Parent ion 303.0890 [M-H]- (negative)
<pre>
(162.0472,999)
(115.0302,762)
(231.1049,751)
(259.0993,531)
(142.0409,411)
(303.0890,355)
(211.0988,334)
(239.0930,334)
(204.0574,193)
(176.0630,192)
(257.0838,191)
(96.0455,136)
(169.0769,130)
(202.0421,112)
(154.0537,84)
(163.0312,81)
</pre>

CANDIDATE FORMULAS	C10H12N10S (-1.4 ppm), C11H18Cl2N6 (-2.4 ppm), C14H13FN4O3 (-2.9 ppm), C11H14F2N4O4 (-6.7 ppm); 54 CHNOPSFCl formulas within 10 ppm
FORMULA	C14H13FN4O3
PRECURSOR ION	C14H12FN4O3-
FRAGMENTS	259.0993 C13H12FN4O-, 257.0838 C13H10FN4O-, 239.0930 C13H11N4O-, 231.1049 C12H12FN4-, 211.0988 C12H11N4-, 204.0574 C10H7FN3O-, 162.0472 C8H5FN3-, 142.0409 C8H4N3-
GROUPS	carboxylic acid, amide, benzene ring, aryl fluoride
SMILES	O=C(O)CN(C(=O)c1ccc(-n2cncn2)c(F)c1)C1CC1
INSTRUMENT	Bruker timsTOF Pro 2
COLLISION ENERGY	20/40/60 eV combined
CCS	171.7
